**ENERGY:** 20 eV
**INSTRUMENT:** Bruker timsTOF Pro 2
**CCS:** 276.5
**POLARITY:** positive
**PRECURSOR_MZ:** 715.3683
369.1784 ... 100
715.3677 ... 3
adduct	[2M+Na]+
neutral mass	346.1893
formula	C19H26N2O4
rdbe	8
